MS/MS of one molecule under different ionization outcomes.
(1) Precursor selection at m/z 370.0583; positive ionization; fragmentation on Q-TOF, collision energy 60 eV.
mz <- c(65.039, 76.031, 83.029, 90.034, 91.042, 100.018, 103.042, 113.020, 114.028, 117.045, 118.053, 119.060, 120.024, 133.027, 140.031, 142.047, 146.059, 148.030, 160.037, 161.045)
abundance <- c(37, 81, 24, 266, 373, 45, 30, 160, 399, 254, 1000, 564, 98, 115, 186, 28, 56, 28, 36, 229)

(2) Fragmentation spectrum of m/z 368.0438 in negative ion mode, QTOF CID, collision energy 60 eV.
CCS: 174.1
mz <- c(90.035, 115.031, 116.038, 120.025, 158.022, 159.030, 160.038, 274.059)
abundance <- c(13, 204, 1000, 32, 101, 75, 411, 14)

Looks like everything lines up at 369.0510 from 370.0583 as [M+H]+, 369.0511 from 368.0438 as [M-H]- neutral.
{"formula": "C14H10F3N5O2S", "fragments": "from the [M-H]- precursor, 160.038 C7H5F3N-, 158.022 C7H3F3N-, 120.025 C7H3FN-", "smiles": "O=S(=O)(Nc1cccc(C(F)(F)F)c1)c1cccc(-n2cnnn2)c1"}
